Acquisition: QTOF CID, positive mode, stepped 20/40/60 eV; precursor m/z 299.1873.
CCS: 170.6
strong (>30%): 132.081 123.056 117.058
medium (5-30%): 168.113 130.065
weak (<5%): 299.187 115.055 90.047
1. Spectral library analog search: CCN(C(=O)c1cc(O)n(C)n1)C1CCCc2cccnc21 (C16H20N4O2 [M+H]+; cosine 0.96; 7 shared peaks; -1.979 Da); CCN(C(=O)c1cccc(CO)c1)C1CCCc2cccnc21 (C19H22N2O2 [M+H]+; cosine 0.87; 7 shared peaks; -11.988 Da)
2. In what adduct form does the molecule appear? [M+H]+
3. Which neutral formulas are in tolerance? C17H22N4O (+2.2 ppm), C17H30S2 (+3.8 ppm), C9H26N6O3S (+4.4 ppm); 17 CHNOPSFCl formulas within 10 ppm
4. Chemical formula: C17H22N4O
5. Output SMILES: CCN(C(=O)c1nn(C)cc1C)C1CCCc2cccnc21
